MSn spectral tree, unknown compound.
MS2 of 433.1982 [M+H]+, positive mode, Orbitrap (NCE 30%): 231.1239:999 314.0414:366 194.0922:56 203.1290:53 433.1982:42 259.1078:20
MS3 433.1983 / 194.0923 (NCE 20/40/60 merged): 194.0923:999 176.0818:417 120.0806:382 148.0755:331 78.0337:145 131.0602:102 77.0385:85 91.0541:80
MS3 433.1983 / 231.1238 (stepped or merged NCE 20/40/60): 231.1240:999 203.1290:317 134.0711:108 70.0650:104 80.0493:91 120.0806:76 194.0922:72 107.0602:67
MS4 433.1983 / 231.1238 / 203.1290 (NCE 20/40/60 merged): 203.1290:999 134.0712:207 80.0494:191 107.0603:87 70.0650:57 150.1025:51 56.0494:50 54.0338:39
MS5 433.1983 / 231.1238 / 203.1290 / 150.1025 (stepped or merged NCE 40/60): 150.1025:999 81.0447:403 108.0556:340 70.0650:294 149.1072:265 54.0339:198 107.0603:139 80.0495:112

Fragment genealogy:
C23H25N6O3+, minus C11H10N2O2 gives C12H15N4O+, minus CO gives C11H15N4+, minus C3H3N gives C8H12N3+
- Give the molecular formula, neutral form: C23H24N6O3
- Best-matching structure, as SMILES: COc1ccccc1-c1ccc(=O)n(C2CN(C(=O)c3ccc(N4CCCC4)nn3)C2)n1
